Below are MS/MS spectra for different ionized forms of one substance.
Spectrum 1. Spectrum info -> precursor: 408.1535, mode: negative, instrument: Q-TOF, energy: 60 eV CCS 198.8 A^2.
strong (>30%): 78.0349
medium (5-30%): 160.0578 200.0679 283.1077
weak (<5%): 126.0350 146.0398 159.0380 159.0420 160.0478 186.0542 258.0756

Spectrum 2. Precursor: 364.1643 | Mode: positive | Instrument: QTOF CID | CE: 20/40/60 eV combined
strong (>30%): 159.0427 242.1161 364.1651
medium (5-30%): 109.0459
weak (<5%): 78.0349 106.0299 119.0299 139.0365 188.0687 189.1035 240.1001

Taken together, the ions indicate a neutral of 363.1553 from 408.1535 as [M+HCOO]-, 363.1570 from 364.1643 as [M+H]+.
FORMULA: C19H20F3N3O
FRAGMENTS: from the [M+HCOO]- precursor, 200.0679 C10H9F3N-, 146.0398 C9H5FN-, 78.0349 C5H4N-
SMILES: O=C(NC1CCN(Cc2cccc(C(F)(F)F)c2)CC1)c1cccnc1
NAME: N-(1-{[3-(trifluoromethyl)phenyl]methyl}piperidin-4-yl)pyridine-3-carboxamide
